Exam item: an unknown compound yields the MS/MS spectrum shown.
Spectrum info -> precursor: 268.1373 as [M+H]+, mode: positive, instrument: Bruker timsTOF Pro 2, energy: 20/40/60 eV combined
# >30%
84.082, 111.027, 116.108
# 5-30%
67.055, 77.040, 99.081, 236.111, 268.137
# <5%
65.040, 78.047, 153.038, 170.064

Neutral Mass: 267.1293
Formula: C14H21NO2S
Rdbe: 5
Name: N-[1-(methoxymethyl)cyclobutyl]-3-(5-methylthiophen-2-yl)propanamide
Smiles: COCC1(NC(=O)CCc2ccc(C)s2)CCC1
